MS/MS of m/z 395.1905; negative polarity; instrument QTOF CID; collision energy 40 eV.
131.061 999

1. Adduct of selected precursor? [M+HCOO]-
2. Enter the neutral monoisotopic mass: 350.1918
3. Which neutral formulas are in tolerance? C10H26ClF3N8 (+0.5 ppm), C18H24F2N4O (+1.4 ppm), C17H28F2O5 (+5.2 ppm), C17H32Cl2N2O (+8.9 ppm); 37 CHNOPSFCl formulas within 10 ppm
4. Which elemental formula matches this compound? C18H24F2N4O
5. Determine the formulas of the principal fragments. 131.061 C8H7N2-
6. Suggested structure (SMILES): Cc1nc2ccccc2n1CCNC(=O)C1CCN(CC(F)F)CC1
7. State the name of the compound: 1-(2,2-difluoroethyl)-N-[2-(2-methyl-1H-1,3-benzodiazol-1-yl)ethyl]piperidine-4-carboxamide
